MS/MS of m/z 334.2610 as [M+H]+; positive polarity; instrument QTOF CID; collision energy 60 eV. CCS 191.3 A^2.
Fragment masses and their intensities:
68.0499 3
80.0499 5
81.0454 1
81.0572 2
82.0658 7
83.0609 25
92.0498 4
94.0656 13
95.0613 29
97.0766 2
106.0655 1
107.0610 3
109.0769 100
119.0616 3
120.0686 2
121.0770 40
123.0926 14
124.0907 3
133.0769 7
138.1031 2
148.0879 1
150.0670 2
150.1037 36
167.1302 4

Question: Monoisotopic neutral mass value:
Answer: 333.2529
Question: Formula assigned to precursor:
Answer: C18H32N5O+
Question: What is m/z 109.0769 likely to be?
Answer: C6H9N2+
Question: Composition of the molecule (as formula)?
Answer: C18H31N5O
Question: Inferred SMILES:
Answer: CCC1(C)CCC(NC(=O)N2CC(N)C(c3cn(C)cn3)C2)CC1
Question: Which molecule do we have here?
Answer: rac-(3R,4S)-3-amino-N-(4-ethyl-4-methylcyclohexyl)-4-(1-methyl-1H-imidazol-4-yl)pyrrolidine-1-carboxamide
